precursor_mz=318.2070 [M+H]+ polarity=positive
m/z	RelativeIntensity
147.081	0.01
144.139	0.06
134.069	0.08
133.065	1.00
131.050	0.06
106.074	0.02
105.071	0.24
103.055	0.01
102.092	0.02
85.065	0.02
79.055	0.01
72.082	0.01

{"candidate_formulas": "C16H28FNO4 (-1.6 ppm), C19H27NO3 (+2.0 ppm), C13H28N5O2P (+5.2 ppm), C16H31NO3S (-8.6 ppm); 13 CHNOPSFCl formulas within 10 ppm", "formula": "C19H27NO3", "precursor_ion": "C19H28NO3+", "fragments": "144.139 C8H18NO+; 133.065 C9H9O+; 131.050 C9H7O+; 105.071 C8H9+", "groups": "amide; benzene ring", "smiles": "CC(C)N(C(=O)CC1CCOc2ccccc21)C1CCOCC1", "instrument": "Bruker timsTOF Pro 2", "collision_energy": "40 eV", "ccs": "172.7"}
